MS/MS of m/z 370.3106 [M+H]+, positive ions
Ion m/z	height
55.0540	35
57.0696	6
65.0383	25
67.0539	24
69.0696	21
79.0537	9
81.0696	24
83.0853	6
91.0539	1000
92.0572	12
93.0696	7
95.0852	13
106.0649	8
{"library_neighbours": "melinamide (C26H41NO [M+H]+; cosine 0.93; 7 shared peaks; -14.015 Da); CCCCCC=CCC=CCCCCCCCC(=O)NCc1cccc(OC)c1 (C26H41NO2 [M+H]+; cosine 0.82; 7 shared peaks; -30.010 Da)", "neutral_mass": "369.3032", "formula": "C25H39NO", "fragments": "91.0539 C7H7+; 55.0540 C4H7+", "np_class": "Fatty acids / Fatty amides / N-acyl amines", "smiles": "CCCCCC=CCC=CCCCCCCCC(=O)NCc1ccccc1", "name": "N-Benzyl Linoleamide", "main_family": "Brassicaceae", "instrument": "Orbitrap ID-X", "collision_energy": "NCE 60%"}
